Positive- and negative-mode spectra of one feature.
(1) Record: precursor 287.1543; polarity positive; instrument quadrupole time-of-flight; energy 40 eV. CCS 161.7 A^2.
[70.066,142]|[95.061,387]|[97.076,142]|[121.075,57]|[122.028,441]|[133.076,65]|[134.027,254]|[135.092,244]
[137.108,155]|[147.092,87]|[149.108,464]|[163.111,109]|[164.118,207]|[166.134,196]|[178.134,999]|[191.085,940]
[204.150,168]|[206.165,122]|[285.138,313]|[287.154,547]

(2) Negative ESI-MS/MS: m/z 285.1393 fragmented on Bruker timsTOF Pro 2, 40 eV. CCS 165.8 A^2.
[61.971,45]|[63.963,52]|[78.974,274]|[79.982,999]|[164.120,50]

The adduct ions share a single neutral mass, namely 286.1470 from 287.1543 as [M+H]+, 286.1466 from 285.1393 as [M-H]-.
formula	C12H22N4O2S
fragments	from the [M-H]- precursor, 164.120 C9H14N3-, 79.982 H2NO2S-, 78.974 HNO2S-, 63.963 O2S-, 61.971 NOS-
smiles	Cc1cc(C2CCCN(CCCS(N)(=O)=O)C2)n[nH]1
